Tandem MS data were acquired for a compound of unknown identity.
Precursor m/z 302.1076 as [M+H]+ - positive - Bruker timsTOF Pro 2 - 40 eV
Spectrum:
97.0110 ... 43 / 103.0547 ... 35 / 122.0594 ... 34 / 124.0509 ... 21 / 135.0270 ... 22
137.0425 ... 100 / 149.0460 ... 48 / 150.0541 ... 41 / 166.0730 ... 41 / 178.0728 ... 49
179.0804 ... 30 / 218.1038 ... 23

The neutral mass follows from [M+H]+ as 302.1076 - 1.0073 = 301.1003 Da.
Taking C14H15N5OS from the 36 candidates at 10 ppm (+2.0 ppm error, RDBE 10).
The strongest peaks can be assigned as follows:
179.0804 C7H9N5O+, loss of C7H7S
178.0728 C7H8N5O+, loss of C7H8S
166.0730 C6H8N5O+, loss of C8H8S
150.0541 C6H6N4O+, loss of C8H10NS
149.0460 C6H5N4O+, loss of C8H11NS
137.0425 C8H9S+, loss of C6H7N5O
97.0110 C5H5S+, loss of C9H11N5O
Bond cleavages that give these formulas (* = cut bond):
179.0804 *CN(*)c1nc2c(cnn2C)c(=O)[nH]1
178.0728 *CN(*)c1nc2c(cnn2C)c(=O)[nH]1
166.0730 *N(*)c1nc2c(cnn2C)c(=O)[nH]1
150.0541 *c1nc2c(cnn2C)c(=O)[nH]1
Formula C14H15N5OS - structure c1(=O)[nH]c(N2CCCC2c2cccs2)nc2c1cnn2C.
